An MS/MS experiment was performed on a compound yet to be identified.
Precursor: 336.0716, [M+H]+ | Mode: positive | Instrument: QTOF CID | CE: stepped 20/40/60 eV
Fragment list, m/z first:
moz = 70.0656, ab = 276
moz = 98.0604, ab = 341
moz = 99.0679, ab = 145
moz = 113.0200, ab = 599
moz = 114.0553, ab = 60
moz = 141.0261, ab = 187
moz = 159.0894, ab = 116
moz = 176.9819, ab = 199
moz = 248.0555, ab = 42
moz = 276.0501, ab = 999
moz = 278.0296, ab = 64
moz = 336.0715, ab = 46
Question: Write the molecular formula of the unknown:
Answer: C13H15F2NO5S
Question: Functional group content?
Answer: ester; methoxy; sulfonamide; benzene ring; morpholine; aryl fluoride
Question: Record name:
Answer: methyl (2R,6R)-4-(3,4-difluorobenzenesulfonyl)-6-methylmorpholine-2-carboxylate
Question: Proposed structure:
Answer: O=S(=O)(c1ccc(F)c(F)c1)N1CC(C)OC(C(=O)OC)C1
